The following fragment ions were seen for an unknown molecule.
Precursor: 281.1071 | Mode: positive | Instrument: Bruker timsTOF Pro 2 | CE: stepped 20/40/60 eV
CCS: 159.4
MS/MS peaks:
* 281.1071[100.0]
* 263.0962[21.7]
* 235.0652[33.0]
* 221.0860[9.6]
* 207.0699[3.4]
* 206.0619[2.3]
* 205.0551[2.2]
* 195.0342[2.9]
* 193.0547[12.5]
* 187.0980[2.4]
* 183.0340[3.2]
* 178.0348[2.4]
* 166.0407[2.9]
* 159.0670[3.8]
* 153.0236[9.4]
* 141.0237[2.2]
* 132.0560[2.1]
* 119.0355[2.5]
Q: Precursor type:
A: [M+H]+
Q: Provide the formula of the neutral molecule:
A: C12H16N4O2S
Q: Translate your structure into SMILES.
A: CC1(O)CCCN(c2ncnc3c2NC(=O)CS3)C1
